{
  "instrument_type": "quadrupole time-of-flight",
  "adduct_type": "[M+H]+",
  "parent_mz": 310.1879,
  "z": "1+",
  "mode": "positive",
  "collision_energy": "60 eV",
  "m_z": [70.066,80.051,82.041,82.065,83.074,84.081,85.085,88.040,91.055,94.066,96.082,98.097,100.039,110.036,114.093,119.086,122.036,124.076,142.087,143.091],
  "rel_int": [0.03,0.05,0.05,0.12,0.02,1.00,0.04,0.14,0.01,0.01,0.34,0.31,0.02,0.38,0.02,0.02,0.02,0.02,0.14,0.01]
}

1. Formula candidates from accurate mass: C14H23N5O3 (+1.7 ppm), C13H28ClN3O3 (-4.2 ppm), C11H27N5O3S (-9.2 ppm); 14 CHNOPSFCl formulas within 10 ppm
2. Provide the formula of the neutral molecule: C14H23N5O3
3. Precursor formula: C14H24N5O3+
4. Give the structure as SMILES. CC(C)OCC(=O)N1CCC(n2cnc(C(N)=O)c2N)CC1
